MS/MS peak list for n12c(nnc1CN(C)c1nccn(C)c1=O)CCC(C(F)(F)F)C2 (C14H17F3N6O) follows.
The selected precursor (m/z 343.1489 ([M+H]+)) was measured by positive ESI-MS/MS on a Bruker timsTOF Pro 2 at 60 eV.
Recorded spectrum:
{"mz_array": [111.0555, 152.0822, 83.0609, 103.0359, 204.0748, 130.0466, 109.0417, 125.0713, 95.0611, 110.0448, 136.0875, 83.0297, 97.0764, 123.0556, 192.0749, 124.0874],
 "intensity_array": [100, 44, 25, 18, 17, 17, 8, 6, 6, 5, 5, 4, 4, 3, 3, 3],
 "label": ["C5H7N2O+", "C7H10N3O+", "C4H7N2+", "", "C8H9F3N3+", "", "", "", "", "", "C7H10N3+", "C5H4F+", "", "C6H7N2O+", "C7H9F3N3+", "C6H10N3+"]}
